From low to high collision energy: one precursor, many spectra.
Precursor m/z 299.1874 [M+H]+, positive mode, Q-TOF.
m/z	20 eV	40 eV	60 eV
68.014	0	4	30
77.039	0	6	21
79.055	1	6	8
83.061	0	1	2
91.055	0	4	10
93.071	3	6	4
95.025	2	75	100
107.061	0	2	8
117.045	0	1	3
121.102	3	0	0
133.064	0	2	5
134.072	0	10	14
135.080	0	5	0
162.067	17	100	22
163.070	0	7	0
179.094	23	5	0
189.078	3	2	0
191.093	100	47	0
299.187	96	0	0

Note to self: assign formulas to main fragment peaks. 191.093 C9H11N4O+; 179.094 C8H11N4O+; 162.067 C8H8N3O+; 134.072 C7H8N3+; 91.055 C7H7+; 77.039 C6H5+
Formula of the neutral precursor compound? C17H22N4O
Deduced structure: C1CC1c1ncc(C(=O)N2CC3(CCC3)C2C2CC2)c(N)n1
